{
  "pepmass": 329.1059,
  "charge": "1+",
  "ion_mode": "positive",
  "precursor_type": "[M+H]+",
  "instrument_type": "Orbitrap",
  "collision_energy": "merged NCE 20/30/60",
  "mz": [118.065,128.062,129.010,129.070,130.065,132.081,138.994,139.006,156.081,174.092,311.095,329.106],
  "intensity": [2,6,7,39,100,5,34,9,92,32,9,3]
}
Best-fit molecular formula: C18H17ClN2O2. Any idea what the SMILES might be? O=C(NC(CO)Cc1c[nH]c2ccccc12)c1ccc(Cl)cc1.
